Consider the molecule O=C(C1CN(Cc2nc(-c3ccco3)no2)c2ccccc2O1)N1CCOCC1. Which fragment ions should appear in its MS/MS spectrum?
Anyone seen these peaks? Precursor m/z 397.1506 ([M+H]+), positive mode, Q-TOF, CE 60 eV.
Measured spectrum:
(148.076, 100) C9H10NO+
(120.045, 83) C7H6NO+
(174.056, 53) C10H8NO2+
(100.076, 29) C5H10NO+
(146.060, 28) C9H8NO+
(107.050, 17) C7H7O+
(120.082, 12) C8H10N+
(94.029, 12) C5H4NO+
(88.077, 12) C4H10NO+
(91.055, 10) C7H7+
(93.034, 10) C6H5O+
(122.061, 8) C7H8NO+
(133.053, 7)
(134.060, 7) C8H8NO+
(86.061, 7) C4H8NO+
(118.066, 6) C8H8N+
CCS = 186.0
